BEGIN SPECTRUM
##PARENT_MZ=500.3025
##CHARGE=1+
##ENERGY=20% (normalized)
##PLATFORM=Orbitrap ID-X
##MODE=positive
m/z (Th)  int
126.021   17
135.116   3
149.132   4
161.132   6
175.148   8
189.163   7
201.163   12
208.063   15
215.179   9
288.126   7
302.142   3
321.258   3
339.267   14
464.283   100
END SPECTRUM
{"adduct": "[M+H]+", "neutral_losses": "H4O2 (two waters) to 464.283", "formula": "C26H45NO6S", "groups": "amide, alcohol, sulfonic acid, steroid-type tetracycle", "smiles": "CC(CCC(=O)NCCS(=O)(=O)O)C1CCC2C3C(O)CC4CC(O)CCC4(C)C3CCC12C", "main_family": "Hominidae"}
